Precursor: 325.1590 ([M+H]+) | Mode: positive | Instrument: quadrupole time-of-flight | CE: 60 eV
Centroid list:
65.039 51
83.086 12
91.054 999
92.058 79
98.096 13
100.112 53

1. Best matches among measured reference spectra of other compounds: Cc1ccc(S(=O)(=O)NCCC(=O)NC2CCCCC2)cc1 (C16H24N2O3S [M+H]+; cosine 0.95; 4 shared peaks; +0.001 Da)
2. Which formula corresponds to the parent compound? C16H24N2O3S
3. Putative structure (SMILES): Cc1cccc(S(=O)(=O)NC(C)C(=O)N2CCCCC2C)c1
